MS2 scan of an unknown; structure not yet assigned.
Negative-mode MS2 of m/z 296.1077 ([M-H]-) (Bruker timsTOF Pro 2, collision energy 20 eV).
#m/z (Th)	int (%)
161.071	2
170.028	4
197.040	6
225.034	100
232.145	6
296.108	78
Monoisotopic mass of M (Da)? 297.1147
Formula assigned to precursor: C13H18N3O3S-
What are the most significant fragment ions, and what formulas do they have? 225.034 C9H9N2O3S-, 197.040 C8H9N2O2S-, 170.028 C7H8NO2S-
Peak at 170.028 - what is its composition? C7H8NO2S-
Neutral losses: C4H9N (pyrrolidine) to 225.034
Top-ranked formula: C13H19N3O3S
What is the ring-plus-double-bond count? 6
Which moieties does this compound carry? sulfonamide; urea; benzene ring; pyrrolidine
Proposed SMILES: CNS(=O)(=O)c1cccc(CNC(=O)N2CCCC2)c1
